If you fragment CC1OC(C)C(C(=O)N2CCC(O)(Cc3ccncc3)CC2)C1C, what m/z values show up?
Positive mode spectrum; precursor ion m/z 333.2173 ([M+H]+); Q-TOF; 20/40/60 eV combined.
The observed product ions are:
ms2 <- data.frame(mz = c(333.2184, 94.0659, 175.1240, 315.2084, 146.0972, 97.0655, 193.1345, 93.0580),
  intensity = c(100, 63, 22, 20, 14, 11, 5, 5),
  ion = c("C19H29N2O3+", "C6H8N+", "C11H15N2+", "C19H27N2O2+", "C10H12N+", "C6H9O+", "C11H17N2O+", "C6H7N+"))
